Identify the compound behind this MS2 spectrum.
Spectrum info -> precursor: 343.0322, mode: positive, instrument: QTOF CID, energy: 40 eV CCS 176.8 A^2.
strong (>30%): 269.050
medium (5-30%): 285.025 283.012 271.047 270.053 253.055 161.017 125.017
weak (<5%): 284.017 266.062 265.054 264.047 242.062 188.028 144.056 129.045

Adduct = [M+H]+
Formula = C15H10N4O2S2
Smiles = O=C(O)CSc1nc2ccccc2c2nc(-c3cccs3)nn12
